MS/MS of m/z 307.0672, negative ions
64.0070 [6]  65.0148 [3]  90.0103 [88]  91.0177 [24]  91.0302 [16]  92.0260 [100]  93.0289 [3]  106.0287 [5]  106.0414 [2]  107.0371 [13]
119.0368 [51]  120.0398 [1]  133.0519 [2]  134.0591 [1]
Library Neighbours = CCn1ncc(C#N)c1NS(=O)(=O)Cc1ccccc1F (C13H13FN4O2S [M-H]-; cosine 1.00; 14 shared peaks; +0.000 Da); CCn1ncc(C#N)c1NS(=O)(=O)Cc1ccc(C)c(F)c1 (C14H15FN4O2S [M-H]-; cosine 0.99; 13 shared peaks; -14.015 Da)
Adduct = [M-H]-
Formula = C13H13FN4O2S
Fragments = 119.0368 C5H3N4-, 91.0302 C5H3N2-, 90.0103 C4N3-
Groups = nitrile, sulfonamide, benzene ring, pyrazole, aryl fluoride
Smiles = CCn1ncc(C#N)c1NS(=O)(=O)Cc1cccc(F)c1
Instrument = Bruker timsTOF Pro 2
Collision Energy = 60 eV
Ccs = 164.8
